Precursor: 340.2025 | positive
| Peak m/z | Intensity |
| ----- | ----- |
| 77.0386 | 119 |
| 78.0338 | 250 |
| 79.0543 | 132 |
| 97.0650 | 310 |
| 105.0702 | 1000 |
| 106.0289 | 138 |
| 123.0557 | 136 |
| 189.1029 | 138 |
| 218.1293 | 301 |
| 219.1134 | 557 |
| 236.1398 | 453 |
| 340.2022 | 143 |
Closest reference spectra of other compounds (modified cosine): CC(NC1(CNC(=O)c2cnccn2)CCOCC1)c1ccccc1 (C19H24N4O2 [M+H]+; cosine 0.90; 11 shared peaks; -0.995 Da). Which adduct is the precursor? [M+H]+. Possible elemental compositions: C14H31Cl2N5 (-1.3 ppm), C20H25N3O2 (+1.6 ppm), C17H29N3O2S (-8.3 ppm), C8H22F5N9 (+10.0 ppm); 29 CHNOPSFCl formulas within 10 ppm. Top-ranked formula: C20H25N3O2. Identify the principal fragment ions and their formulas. 236.1398 C12H18N3O2+; 219.1134 C12H15N2O2+; 105.0702 C8H9+. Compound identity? N-({4-[(1-phenylethyl)amino]oxan-4-yl}methyl)pyridine-2-carboxamide. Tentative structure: CC(NC1(CNC(=O)c2ccccn2)CCOCC1)c1ccccc1. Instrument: Bruker timsTOF Pro 2. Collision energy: 20/40/60 eV combined. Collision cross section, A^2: 182.2.
